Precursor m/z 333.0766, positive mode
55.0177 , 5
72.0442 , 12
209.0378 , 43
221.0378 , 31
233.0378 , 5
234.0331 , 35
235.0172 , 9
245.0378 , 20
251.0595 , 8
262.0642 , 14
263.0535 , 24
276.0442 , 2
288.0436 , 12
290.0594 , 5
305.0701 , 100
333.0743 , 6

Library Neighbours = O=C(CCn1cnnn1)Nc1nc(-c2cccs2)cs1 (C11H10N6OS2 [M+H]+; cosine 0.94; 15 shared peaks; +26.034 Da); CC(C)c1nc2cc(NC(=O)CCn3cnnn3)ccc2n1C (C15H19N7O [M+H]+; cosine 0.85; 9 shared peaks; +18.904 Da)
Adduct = [M+H]+
Candidate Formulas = C13H12N6O3S (+0.5 ppm), C17H13FO6 (-0.9 ppm), C10H19ClF2N4S2 (-4.4 ppm); 48 CHNOPSFCl formulas within 5 ppm
Formula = C13H12N6O3S
Fragments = 245.0378 C12H9N2O2S+, 235.0172 C10H7N2O3S+, 233.0378 C11H9N2O2S+, 221.0378 C10H9N2O2S+, 209.0378 C9H9N2O2S+, 72.0442 C3H6NO+, 55.0177 C3H3O+
Groups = ester; amide; methoxy; benzene ring; thiazole
Smiles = COC(=O)c1ccc2nc(NC(=O)CCn3cnnn3)sc2c1
Instrument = Orbitrap ID-X
Collision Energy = 15% (normalized)
